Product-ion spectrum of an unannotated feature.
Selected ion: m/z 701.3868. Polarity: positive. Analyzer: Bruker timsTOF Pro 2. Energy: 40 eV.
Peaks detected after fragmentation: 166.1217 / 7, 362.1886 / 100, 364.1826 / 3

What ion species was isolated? [2M+Na]+
Mass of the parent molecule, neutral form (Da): 339.1980
Best-matching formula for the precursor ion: C34H58N6NaO4S2+
What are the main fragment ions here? 166.1217 C10H16NO+
m/z 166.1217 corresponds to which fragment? C10H16NO+
What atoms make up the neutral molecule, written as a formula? C17H29N3O2S
In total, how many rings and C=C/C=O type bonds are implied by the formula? 5
Functional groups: alcohol; urea; thiazole
Proposed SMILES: CCc1nc(CCNC(=O)N(C)CC2CCCCC2O)sc1C
What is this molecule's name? 3-[2-(4-ethyl-5-methyl-1,3-thiazol-2-yl)ethyl]-1-[(2-hydroxycyclohexyl)methyl]-1-methylurea
